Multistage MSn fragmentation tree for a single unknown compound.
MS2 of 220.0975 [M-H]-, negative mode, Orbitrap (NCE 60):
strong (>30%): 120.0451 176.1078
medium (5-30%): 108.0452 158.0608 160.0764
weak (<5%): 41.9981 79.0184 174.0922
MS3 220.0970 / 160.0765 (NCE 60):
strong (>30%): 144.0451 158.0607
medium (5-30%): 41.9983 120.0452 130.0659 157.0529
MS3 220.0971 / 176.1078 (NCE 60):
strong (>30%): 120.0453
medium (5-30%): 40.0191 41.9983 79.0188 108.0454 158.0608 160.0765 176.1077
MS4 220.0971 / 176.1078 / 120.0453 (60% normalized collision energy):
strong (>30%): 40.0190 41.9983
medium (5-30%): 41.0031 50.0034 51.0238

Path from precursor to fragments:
C12H14NO3-, minus C2H4O2 gives C10H10NO-
C12H14NO3-, minus CO2 gives C11H14NO-, minus C4H8 gives C7H6NO-
{"formula": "C12H15NO3", "smiles": "CC1(C)CCc2[nH]c(=O)c(C(=O)O)cc2C1", "name": "6,6-dimethyl-2-oxo-1,2,5,6,7,8-hexahydroquinoline-3-carboxylic acid"}
